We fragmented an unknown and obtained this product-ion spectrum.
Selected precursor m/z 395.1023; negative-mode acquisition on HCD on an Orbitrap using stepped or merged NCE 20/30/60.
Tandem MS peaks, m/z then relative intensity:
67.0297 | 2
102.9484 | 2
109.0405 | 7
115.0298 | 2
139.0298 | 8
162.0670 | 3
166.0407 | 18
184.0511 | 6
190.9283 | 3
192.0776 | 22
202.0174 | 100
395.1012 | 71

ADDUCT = [M-H]-
NEUTRAL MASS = 396.1102
PRECURSOR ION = C19H16ClN6O2-
FRAGMENTS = 202.0174 C10H5ClN3-, 192.0776 C9H10N3O2-, 166.0407 C10H4N3-
FORMULA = C19H17ClN6O2
RDBE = 14
GROUPS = amide, ketone, nitrile, benzene ring, pyrazole, aryl chloride
SMILES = CC(=O)c1cc(C(=O)NC(C)Cn2ccc(-c3ccc(C#N)c(Cl)c3)n2)[nH]n1
